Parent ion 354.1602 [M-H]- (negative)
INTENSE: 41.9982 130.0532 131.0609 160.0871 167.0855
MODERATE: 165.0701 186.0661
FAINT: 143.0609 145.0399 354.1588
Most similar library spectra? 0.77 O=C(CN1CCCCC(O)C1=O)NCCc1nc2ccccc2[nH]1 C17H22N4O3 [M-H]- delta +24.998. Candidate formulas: C15H31ClNO4P (-1.3 ppm), C23H21N3O (-2.8 ppm), C17H26ClN3O3 (+3.4 ppm), C16H26N3O4P (+3.9 ppm), C15H28ClF2N3S (+4.0 ppm); 21 CHNOPSFCl formulas within 5 ppm. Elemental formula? C23H21N3O. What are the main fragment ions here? 167.0855 C13H11-, 160.0871 C9H10N3-, 131.0609 C8H7N2-, 130.0532 C8H6N2-, 41.9982 CNO-. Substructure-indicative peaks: 41.9982 = cyanate. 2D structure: O=C(NCCc1nc2ccccc2[nH]1)C(c1ccccc1)c1ccccc1. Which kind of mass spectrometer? Orbitrap ID-X, MSn scans merged into one pseudo-MS2. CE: merged NCE 20/30/40/60.
